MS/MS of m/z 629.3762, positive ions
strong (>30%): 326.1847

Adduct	[2M+Na]+
Neutral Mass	303.1947
Formula	C17H25N3O2
Rdbe	7
Instrument	Bruker timsTOF Pro 2
Collision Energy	20/40/60 eV combined
Ccs	245.3
